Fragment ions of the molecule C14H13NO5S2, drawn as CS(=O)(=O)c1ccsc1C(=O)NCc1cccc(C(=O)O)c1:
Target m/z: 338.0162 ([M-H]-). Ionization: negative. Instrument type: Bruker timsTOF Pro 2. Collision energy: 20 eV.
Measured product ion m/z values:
**> 30 %** 160.973 [C5H5O2S2-], 176.035 [C9H6NO3-]
**5–30 %** 132.046 [C8H6NO-]
**≤ 5 %** 113.007 [C5H5OS-]
